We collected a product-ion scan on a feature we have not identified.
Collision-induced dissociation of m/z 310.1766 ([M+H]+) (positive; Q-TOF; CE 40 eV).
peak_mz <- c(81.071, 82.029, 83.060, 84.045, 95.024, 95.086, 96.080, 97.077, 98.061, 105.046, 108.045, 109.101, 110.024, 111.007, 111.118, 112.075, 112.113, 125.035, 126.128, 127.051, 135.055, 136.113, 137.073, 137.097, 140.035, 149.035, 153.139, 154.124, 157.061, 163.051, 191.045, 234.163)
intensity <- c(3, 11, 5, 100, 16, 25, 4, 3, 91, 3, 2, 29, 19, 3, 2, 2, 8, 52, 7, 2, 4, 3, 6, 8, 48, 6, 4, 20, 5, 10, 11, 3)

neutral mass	309.1689
fragments	125.035 C5H5N2O2+; 98.061 C5H8NO+; 84.045 C4H6NO+
formula	C15H23N3O4
rdbe	6
groups	amide; lactam; methoxy
smiles	C1(C(C)(C)C)NC(=O)CCC1NC(=O)c1conc1COC
